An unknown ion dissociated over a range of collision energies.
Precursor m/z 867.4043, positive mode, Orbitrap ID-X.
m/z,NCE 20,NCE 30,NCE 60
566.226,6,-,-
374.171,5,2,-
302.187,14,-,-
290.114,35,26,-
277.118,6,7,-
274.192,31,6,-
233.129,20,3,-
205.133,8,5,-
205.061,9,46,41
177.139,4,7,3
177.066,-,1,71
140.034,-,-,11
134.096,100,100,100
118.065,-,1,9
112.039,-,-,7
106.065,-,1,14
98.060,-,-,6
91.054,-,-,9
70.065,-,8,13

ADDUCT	[M+H]+
FRAGMENTS	134.096 C9H12N+, 70.065 C4H8N+
FORMULA	C45H54N8O10
CLASS	Depsipeptides
SMILES	CCC1NC(=O)C(NC(=O)c2ncccc2O)C(C)OC(=O)C(c2ccccc2)NC(=O)C2CC(=O)CCN2C(=O)C(Cc2ccc(N(C)C)cc2)N(C)C(=O)C2CCCN2C1=O
NAME	Pristinamycin IA
